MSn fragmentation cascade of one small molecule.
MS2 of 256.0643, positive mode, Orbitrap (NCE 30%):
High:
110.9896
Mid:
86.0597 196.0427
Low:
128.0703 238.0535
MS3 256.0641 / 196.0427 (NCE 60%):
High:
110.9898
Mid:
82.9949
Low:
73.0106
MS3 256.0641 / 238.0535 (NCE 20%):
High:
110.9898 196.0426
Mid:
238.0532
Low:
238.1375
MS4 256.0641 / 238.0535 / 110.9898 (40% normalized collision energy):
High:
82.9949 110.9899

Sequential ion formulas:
C11H14NO4S+, minus C2H4O2 gives C9H10NO2S+
C11H14NO4S+, minus H2O gives C11H12NO3S+, minus C6H9NO2 gives C5H3OS+
Question: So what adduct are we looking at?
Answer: [M+H]+
Question: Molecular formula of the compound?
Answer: C11H13NO4S
Question: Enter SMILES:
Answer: O=C(O)CC1COCCN1C(=O)c1ccsc1
